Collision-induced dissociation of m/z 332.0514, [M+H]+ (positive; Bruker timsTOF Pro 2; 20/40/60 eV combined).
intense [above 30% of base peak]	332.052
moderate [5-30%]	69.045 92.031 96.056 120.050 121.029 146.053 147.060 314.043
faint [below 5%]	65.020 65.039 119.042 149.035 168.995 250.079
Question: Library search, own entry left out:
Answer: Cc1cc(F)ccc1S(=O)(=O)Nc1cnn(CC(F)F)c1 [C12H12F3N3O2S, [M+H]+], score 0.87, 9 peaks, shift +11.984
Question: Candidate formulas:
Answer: C12H11F2N3O4S (+0.9 ppm), C15H8ClF2N5 (+1.5 ppm), C15H10FN3O3S (+4.3 ppm), C18H9N3O2S (+7.8 ppm), C15H13ClF3NS (+9.6 ppm); 93 CHNOPSFCl formulas within 10 ppm
Question: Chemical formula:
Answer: C12H11F2N3O4S
Question: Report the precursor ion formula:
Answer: C12H12F2N3O4S+
Question: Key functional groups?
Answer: carboxylic acid; sulfonamide; benzene ring; pyrazole
Question: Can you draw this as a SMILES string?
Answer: O=C(O)c1ccc(S(=O)(=O)Nc2cnn(CC(F)F)c2)cc1
